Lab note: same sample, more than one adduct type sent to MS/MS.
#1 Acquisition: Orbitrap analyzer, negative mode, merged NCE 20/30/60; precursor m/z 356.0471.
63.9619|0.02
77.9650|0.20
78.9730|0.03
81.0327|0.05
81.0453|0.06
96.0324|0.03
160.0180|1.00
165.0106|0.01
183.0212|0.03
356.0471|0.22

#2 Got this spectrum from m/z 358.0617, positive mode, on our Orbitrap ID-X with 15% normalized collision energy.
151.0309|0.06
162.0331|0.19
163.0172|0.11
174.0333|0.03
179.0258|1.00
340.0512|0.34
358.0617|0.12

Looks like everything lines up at 357.0544 from 356.0471 as [M-H]-, 357.0544 from 358.0617 as [M+H]+ neutral.
1. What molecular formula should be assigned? C14H16ClN3O4S
2. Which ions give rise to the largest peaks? from the [M+H]+ precursor, 340.0512 C14H15ClN3O3S+, 179.0258 C10H8ClO+, 174.0333 C5H8N3O2S+, 162.0331 C4H8N3O2S+, 151.0309 C9H8Cl+
3. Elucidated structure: Cn1cnc(S(=O)(=O)NCC(Cc2ccccc2Cl)C(=O)O)c1
